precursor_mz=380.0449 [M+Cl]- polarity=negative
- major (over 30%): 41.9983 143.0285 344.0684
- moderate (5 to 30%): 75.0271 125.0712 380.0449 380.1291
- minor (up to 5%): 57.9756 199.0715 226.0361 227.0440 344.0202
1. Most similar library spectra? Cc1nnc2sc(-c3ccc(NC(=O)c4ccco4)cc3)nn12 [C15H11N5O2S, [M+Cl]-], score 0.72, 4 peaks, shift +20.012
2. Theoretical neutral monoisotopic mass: 345.0759
3. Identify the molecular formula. C14H14F3N3O2S
4. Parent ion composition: C14H14ClF3N3O2S-
5. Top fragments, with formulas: 344.0684 C14H13F3N3O2S-, 143.0285 C5H7N2OS-, 75.0271 C3H7S-, 41.9983 CNO-
6. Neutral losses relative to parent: ClH (hydrogen chloride) to 344.0684
7. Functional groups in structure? amide; thioether; benzene ring; trifluoromethyl
8. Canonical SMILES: CCCSc1nnc(CNC(=O)c2cccc(C(F)(F)F)c2)o1
9. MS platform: Orbitrap ID-X, MSn scans merged into one pseudo-MS2
10. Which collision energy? merged NCE 15/20/40/60
